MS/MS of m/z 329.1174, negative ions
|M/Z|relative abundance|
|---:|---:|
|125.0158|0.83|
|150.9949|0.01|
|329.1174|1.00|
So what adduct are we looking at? [M-H]-
Formula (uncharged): C17H19ClN4O
Determine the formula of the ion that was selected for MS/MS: C17H18ClN4O-
Structural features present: amide; benzene ring; piperidine; pyrimidine; aryl chloride
Substance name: 2-(4-CHLOROPHENYL)-N-[2-(PIPERIDIN-1-YL)PYRIMIDIN-5-YL]ACETAMIDE
Structural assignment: O=C(Cc1ccc(Cl)cc1)Nc1cnc(N2CCCCC2)nc1
Instrument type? Orbitrap ID-X
Energy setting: NCE 20
